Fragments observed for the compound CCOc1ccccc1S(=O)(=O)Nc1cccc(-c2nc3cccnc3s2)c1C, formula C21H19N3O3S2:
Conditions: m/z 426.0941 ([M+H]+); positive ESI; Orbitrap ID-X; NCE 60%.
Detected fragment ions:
113.0051(11%); 141.0000(7%); 208.0867(7%); 224.0402(4%); 240.0589(100%); 241.0665(10%); 242.0743(3%)
